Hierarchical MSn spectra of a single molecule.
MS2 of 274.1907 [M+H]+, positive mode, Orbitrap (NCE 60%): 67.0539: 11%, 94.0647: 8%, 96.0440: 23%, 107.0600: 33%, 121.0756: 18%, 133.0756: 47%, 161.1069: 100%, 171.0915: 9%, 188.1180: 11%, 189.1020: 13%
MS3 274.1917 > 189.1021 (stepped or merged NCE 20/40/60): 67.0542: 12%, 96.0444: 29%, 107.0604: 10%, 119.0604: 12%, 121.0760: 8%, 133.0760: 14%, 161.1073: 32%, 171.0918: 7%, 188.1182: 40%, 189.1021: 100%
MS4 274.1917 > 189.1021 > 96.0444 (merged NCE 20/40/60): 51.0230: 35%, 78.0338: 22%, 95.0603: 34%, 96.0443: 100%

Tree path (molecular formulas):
C16H24N3O+ -(C5H11N)-> C11H13N2O+ -(C6H7N)-> C5H6NO+
FORMULA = C16H23N3O
SMILES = O=C(NC1CCCC1)C1CCCN(c2ccccn2)C1
